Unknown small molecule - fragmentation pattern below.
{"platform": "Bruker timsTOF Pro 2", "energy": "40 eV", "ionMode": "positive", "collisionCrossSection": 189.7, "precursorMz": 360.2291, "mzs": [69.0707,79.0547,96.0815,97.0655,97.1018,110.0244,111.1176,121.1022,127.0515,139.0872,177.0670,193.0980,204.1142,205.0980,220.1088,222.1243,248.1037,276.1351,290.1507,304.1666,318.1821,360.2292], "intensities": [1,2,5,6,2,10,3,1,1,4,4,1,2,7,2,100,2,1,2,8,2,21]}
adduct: [M+H]+
formula: C20H29N3O3
smiles: Cc1ncoc1C(=O)N1C2CCC1CN(C(=O)CC1C(C)(C)C1(C)C)C2
